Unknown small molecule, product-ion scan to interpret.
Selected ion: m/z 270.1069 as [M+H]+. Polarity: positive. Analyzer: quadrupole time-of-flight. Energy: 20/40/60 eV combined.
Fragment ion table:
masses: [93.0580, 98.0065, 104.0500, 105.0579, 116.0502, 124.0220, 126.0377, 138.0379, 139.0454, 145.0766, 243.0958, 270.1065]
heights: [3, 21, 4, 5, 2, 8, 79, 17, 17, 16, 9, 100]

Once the [M+H]+ adduct is accounted for, M = 270.1069 - 1.0073 = 269.0996 Da.
The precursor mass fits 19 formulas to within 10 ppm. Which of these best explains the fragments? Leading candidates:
C12H16FN3OS -0.7 ppm, 95%
C15H15N3S +3.5 ppm, 100%
C12H19N3S2 -9.0 ppm, 95%
Top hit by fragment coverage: C15H15N3S [+3.5 ppm, RDBE 10]
Subformula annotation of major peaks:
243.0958 C14H15N2S+, loss of hydrogen cyanide (CHN)
145.0766 C9H9N2+, loss of C6H7NS
139.0454 C7H9NS+, loss of C8H7N2
138.0379 C7H8NS+, loss of C8H8N2
126.0377 C6H8NS+, loss of C9H8N2
124.0220 C6H6NS+, loss of C9H10N2
105.0579 C7H7N+, loss of C8H9N2S
104.0500 C7H6N+, loss of C8H10N2S
98.0065 C4H4NS+, loss of C11H12N2
Spectrum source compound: N#CCc1ccc(NCc2cnc(C3CC3)s2)cc1, C15H15N3S.
